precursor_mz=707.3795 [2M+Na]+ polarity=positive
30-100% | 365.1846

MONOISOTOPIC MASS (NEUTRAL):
342.1943
Which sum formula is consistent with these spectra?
C20H26N2O3
Which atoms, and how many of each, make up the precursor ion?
C40H52N4NaO6+
MS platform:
Bruker timsTOF Pro 2
CE:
stepped 20/40/60 eV
Collision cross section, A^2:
261.3
